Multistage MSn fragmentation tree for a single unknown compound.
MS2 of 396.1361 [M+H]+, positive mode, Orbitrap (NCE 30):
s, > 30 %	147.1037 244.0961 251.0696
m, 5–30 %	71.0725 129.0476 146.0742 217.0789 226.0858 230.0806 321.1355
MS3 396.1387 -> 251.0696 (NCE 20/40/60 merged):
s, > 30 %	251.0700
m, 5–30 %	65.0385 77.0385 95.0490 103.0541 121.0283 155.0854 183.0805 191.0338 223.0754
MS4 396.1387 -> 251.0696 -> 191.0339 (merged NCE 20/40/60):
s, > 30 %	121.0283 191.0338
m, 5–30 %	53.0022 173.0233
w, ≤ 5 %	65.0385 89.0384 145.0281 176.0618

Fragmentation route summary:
C21H22N3O3S+ -(C5H11N3S)-> C16H11O3+
1. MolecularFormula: C21H21N3O3S
2. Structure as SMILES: C(N)(=S)NN=C(CC)CC(c1ccccc1)c1c(O)c2ccccc2oc1=O
